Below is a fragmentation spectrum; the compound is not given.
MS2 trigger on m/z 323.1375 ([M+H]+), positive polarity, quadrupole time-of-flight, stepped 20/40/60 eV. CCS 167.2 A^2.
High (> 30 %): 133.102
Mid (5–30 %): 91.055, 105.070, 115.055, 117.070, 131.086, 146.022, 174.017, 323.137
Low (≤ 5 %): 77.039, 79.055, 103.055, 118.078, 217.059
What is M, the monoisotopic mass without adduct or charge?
322.1293
Determine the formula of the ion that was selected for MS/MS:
C17H18F3N2O+
Major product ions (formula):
133.102 C10H13+, 131.086 C10H11+, 105.070 C8H9+
Ion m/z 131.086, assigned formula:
C10H11+
Which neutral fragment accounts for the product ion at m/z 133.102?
C7H5F3N2O
List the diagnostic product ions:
91.055 = benzyl/tropylium, 77.039 = phenyl
Elemental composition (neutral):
C17H17F3N2O
RDBE:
9
Substructures:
amide, benzene ring, pyridine, trifluoromethyl
SMILES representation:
Cc1cccc(C)c1CCNC(=O)c1cccnc1C(F)(F)F
State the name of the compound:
N-[2-(2,6-dimethylphenyl)ethyl]-2-(trifluoromethyl)pyridine-3-carboxamide
